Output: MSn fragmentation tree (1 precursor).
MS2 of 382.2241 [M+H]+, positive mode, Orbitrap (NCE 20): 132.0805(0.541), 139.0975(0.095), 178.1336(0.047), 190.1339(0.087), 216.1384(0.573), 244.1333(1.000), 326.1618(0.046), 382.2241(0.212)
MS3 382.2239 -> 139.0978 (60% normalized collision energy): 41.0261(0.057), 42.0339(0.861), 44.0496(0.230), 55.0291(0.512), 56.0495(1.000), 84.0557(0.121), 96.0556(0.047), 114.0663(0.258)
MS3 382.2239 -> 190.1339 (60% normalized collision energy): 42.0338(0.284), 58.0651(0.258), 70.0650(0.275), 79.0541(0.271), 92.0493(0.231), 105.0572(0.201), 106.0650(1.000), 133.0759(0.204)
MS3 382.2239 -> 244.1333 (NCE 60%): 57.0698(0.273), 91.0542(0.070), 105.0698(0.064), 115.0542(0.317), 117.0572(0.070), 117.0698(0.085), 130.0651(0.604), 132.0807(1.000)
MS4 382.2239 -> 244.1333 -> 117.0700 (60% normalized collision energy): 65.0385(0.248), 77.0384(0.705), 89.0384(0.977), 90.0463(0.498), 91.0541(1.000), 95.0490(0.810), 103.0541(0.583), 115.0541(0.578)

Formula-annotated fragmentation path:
C21H28N5O2+ -(C15H17NO2)-> C6H11N4+
C21H28N5O2+ -(C6H10N4)-> C15H18NO2+ -(C6H9NO2)-> C9H9+
{"formula": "C21H27N5O2", "smiles": "Cc1nnc2n1CCN(C(=O)C1Cc3ccccc3CN1C(=O)CC(C)C)C2"}
